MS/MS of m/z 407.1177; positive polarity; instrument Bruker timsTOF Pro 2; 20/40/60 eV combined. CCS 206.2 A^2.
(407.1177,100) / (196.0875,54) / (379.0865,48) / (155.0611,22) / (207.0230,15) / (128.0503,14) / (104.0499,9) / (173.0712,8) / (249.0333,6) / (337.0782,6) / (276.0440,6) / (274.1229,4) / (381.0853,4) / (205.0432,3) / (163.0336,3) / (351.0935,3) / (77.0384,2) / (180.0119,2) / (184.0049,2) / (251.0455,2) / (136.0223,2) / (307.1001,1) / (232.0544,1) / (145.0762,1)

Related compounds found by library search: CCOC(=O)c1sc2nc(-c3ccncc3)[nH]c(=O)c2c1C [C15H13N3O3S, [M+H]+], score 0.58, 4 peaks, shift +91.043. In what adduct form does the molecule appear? [M+H]+. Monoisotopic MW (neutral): 406.1100. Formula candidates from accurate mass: C21H15F5N2O (-0.1 ppm), C21H18N4O3S (+1.1 ppm), C13H23FO13 (-4.5 ppm); 202 CHNOPSFCl formulas within 10 ppm. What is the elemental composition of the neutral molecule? C21H18N4O3S. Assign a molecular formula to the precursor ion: C21H19N4O3S+. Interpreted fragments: 379.0865 C19H15N4O3S+; 337.0782 C17H13N4O2S+; 205.0432 C10H9N2OS+; 173.0712 C10H9N2O+; 155.0611 C10H7N2+. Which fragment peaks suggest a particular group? 77.0384 = phenyl. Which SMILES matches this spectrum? CCOC(=O)c1sc2nc(C)nc(Oc3cnc(-c4ccccc4)nc3)c2c1C.
